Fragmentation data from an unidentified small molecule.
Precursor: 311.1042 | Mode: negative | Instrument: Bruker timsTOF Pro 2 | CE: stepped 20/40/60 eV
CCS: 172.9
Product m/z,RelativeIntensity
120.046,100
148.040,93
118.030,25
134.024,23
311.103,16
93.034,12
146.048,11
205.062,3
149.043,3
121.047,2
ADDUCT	[M-H]-
FORMULA	C17H16N2O4
SMILES	COc1ccccc1CNC(=O)Cn1c(=O)oc2ccccc21
